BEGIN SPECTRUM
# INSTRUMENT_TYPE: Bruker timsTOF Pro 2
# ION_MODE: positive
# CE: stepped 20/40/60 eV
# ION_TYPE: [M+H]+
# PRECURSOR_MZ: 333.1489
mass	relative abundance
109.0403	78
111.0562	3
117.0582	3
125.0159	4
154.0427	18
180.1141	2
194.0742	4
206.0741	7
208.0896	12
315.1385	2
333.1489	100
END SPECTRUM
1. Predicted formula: C17H21ClN4O
2. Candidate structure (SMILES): c1(C)ccc(Cl)cc1N1CCC(CNC(=O)c2ccnn2C)C1
